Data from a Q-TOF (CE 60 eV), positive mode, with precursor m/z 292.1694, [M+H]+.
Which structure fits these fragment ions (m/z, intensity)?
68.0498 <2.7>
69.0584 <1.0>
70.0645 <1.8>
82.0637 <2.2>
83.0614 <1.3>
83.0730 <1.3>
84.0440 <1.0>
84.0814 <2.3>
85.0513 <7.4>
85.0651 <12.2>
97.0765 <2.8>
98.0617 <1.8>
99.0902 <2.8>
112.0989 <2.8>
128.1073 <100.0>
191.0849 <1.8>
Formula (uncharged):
C12H25N3O3S
Predicted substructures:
amide, tertiary amine, sulfonamide, piperazine
What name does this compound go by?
N-[2-(4-methanesulfonylpiperazin-1-yl)ethyl]pentanamide
Output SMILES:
CCCCC(=O)NCCN1CCN(S(C)(=O)=O)CC1
